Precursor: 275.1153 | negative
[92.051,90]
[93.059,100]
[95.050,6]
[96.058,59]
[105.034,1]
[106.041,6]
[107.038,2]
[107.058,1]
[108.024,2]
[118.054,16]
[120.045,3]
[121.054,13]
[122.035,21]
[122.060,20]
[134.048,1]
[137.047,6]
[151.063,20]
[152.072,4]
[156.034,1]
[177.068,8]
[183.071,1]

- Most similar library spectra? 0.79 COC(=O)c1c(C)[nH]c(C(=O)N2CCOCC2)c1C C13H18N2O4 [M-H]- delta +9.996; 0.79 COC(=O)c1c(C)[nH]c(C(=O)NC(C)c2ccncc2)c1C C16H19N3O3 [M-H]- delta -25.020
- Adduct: [M-H]-
- Possible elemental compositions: C13H16N4O3 (+1.2 ppm), C8H19F3N4OS (-2.1 ppm), C13H24O2S2 (+2.9 ppm), C10H20ClF3N2O (+3.4 ppm), C11H13FN8 (-7.8 ppm); 16 CHNOPSFCl formulas within 10 ppm
- Which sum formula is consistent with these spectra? C13H16N4O3
- For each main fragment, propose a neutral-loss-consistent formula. 122.060 C7H8NO-; 122.035 C5H4N3O-; 96.058 C4H6N3-; 93.059 C6H7N-; 92.051 C6H6N-
- what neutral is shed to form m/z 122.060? C6H7N3O2
- Suggested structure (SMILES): COC(=O)c1c(C)[nH]c(C(=O)Nc2c[nH]nc2C)c1C
- MS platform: Bruker timsTOF Pro 2
- Which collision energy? 60 eV
- Collision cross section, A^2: 168.2
